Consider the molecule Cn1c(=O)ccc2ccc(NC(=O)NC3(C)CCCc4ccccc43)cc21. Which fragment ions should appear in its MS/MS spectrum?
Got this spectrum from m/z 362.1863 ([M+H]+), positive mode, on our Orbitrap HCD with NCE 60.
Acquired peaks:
peak_mz,I(rel)
201.0662,1.000
175.0869,0.422
160.0633,0.105
145.1013,0.054
186.0427,0.035
173.0713,0.029
145.0762,0.026
